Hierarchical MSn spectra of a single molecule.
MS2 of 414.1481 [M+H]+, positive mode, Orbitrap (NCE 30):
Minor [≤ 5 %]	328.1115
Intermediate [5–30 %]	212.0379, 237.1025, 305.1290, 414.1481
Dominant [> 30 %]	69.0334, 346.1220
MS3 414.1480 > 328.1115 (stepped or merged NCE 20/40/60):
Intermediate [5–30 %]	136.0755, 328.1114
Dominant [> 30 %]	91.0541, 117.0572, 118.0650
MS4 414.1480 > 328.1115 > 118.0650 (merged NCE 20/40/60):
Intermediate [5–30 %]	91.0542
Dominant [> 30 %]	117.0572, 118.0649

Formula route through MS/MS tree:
C21H24N3O4S+ -(C4H6O2)-> C17H18N3O2S+ -(C9H10N2O2S)-> C8H8N+
Formula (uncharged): C21H23N3O4S. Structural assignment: CN(C)S(=O)(=O)c1ccc(C(=O)Nc2ccc3c(c2)N(C(=O)C2CC2)CC3)cc1.
